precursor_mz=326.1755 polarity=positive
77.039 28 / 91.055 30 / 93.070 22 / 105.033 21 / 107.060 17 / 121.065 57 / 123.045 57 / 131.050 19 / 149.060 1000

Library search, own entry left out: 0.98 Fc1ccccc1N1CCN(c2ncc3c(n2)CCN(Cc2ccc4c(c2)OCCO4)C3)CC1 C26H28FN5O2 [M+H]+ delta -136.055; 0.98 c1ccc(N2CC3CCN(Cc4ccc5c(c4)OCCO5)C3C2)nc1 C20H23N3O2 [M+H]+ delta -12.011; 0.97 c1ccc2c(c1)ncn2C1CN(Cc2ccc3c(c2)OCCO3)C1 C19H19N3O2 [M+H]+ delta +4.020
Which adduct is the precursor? [M+H]+
Candidate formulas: C20H23NO3 (+1.3 ppm), C13H28FN3OS2 (+7.5 ppm), C18H22F3NO (+8.8 ppm); 30 CHNOPSFCl formulas within 10 ppm
Chemical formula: C20H23NO3
Top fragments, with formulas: 149.060 C9H9O2+; 123.045 C7H7O2+; 121.065 C8H9O+
Give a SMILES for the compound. c1ccc(C2OCCC2CNCc2ccc3c(c2)OCCO3)cc1
Name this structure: [(2,3-dihydro-1,4-benzodioxin-6-yl)methyl]({[(2S,3R)-2-phenyloxolan-3-yl]methyl})amine
MS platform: Bruker timsTOF Pro 2
CE: 40 eV
Collision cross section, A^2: 177.5
